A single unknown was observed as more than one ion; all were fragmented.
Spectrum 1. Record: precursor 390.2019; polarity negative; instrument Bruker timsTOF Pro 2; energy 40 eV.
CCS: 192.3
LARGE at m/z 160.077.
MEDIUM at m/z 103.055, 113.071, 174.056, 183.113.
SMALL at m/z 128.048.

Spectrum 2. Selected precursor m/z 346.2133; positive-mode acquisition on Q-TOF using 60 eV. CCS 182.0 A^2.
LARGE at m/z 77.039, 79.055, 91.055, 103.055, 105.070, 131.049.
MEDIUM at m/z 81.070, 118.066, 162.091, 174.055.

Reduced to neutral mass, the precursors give 345.2037 from 390.2019 as [M+HCOO]-; 345.2060 from 346.2133 as [M+H]+.
{"formula": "C19H27N3O3", "fragments": "from the [M+HCOO]- precursor, 183.113 C9H15N2O2-; 174.056 C10H8NO2-; 160.077 C10H10NO-; 113.071 C5H9N2O-; 103.055 C8H7-", "smiles": "CNC(=O)c1cccc(CCNC(=O)NC2CCOC(C3CC3)C2)c1"}
